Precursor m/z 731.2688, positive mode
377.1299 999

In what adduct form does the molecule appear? [2M+Na]+. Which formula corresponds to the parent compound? C20H22N2O2S. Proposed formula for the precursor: C40H44N4NaO4S2+. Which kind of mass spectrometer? Bruker timsTOF Pro 2. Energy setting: stepped 20/40/60 eV. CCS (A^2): 264.2.
